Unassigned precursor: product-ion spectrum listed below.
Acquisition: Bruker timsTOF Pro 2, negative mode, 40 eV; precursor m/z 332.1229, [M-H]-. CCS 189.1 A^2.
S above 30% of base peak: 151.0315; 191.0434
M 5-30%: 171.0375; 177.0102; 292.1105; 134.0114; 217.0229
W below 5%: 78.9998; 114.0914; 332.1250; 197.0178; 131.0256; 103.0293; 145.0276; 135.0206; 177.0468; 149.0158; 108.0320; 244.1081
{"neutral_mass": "333.1300", "precursor_ion": "C14H17F3N3O3-", "fragments": "292.1105 C14H15FN3O3-; 217.0229 C8H4F3N2O2-; 191.0434 C7H6F3N2O-; 177.0102 C8H2FN2O2-; 171.0375 C7H5F2N2O-; 151.0315 C7H4FN2O-; 134.0114 C6H2N2O2-; 78.9998 C2HF2O-", "formula": "C14H18F3N3O3", "rdbe": "6", "groups": "urea, pyridine, morpholine, trifluoromethyl", "smiles": "CCC1COCCN1C(=O)Nc1ccnc(OCC(F)(F)F)c1", "name": "3-ethyl-N-[2-(2,2,2-trifluoroethoxy)pyridin-4-yl]morpholine-4-carboxamide"}
